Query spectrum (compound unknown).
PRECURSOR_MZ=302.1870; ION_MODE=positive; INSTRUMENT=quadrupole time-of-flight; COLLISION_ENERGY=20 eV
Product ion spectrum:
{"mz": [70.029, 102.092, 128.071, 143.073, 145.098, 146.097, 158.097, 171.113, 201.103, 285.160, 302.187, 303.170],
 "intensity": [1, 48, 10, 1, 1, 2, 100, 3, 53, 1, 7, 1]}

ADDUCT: [M+H]+
PRECURSOR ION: C17H24N3O2+
FRAGMENTS: 201.103 C12H13N2O+, 158.097 C11H12N+, 128.071 C6H10NO2+, 102.092 C5H12NO+
FORMULA: C17H23N3O2
RDBE: 8
SMILES: Cc1cccc2[nH]cc(CCNC(=O)N3CCOC(C)C3)c12
